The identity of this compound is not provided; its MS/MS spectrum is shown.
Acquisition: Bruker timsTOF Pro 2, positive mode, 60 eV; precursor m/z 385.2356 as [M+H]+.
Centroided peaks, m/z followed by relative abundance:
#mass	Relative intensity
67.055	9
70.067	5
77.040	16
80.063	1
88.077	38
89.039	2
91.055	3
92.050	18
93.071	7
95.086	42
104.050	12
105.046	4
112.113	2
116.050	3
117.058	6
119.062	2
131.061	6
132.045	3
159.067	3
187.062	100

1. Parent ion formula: C20H29N6O2+
2. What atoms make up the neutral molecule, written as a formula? C20H28N6O2
3. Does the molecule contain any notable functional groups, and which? tertiary amine; urea; benzene ring; morpholine
4. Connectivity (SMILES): O=C(NCC1(N2CCOCC2)CCCCC1)Nc1cnn(-c2ccccc2)n1
